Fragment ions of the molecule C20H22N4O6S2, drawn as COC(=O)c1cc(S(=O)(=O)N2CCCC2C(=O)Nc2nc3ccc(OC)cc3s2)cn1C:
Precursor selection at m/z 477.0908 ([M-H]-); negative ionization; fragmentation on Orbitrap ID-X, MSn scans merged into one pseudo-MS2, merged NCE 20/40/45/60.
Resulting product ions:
57.9756 38
124.0402 41
135.9863 98
138.0559 28
162.9970 100
164.0048 50
190.9916 92
477.0909 27
